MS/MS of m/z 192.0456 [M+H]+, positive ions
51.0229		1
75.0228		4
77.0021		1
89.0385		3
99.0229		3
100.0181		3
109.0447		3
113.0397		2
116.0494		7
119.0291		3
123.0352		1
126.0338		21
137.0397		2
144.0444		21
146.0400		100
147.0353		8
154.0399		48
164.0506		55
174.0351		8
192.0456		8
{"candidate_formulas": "C10H6FNO2 (+0.4 ppm), C5H9F4NS (-4.5 ppm), C5H7ClFN5 (+4.8 ppm)", "formula": "C10H6FNO2", "precursor_ion": "C10H7FNO2+", "fragments": "174.0351 C10H5FNO+, 164.0506 C9H7FNO+, 146.0400 C9H5FN+, 144.0444 C9H6NO+, 126.0338 C9H4N+", "groups": "carboxylic acid; benzene ring; pyridine; aryl fluoride", "smiles": "O=C(O)c1cc(F)cc2cccnc12", "instrument": "Orbitrap ID-X", "collision_energy": "NCE 60%"}
